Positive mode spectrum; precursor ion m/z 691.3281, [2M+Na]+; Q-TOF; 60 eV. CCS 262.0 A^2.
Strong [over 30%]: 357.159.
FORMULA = C18H23FN2O3
